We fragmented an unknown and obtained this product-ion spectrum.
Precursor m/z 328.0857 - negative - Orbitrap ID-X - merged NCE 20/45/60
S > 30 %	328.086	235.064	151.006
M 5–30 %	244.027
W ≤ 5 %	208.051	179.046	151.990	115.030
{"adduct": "[M-H]-", "formula": "C17H16ClN3O2", "groups": "amide; benzene ring; pyridine; aryl chloride", "smiles": "CCCCC(=O)Nc1ccc(-c2nc3ncccc3o2)c(Cl)c1"}
